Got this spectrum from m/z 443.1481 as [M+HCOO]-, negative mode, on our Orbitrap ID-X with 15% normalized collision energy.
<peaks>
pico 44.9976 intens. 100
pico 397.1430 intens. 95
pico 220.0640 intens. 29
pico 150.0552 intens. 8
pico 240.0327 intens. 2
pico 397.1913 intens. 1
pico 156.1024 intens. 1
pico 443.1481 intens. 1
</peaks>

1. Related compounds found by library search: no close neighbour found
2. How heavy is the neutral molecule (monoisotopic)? 398.1512
3. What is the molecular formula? C18H26N2O6S
4. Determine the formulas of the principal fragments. 397.1430 C18H25N2O6S-, 220.0640 C8H14NO4S-, 44.9976 CHO2-
5. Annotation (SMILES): CCOC(=O)C1CCN(S(=O)(=O)CCNC(=O)c2ccc(OC)cc2)CC1
